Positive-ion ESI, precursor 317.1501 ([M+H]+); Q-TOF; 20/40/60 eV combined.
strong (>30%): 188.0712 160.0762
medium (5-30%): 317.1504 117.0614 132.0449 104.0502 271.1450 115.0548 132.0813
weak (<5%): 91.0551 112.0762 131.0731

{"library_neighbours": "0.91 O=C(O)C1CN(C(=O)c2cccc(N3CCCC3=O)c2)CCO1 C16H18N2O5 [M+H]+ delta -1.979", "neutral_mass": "316.1423", "formula": "C17H20N2O4", "neutral_losses": "CH2O2 (formic acid (or H2O + CO)) to 271.1450", "smiles": "CC1(C(=O)O)CCN(C(=O)c2cccc(N3CCCC3=O)c2)C1"}
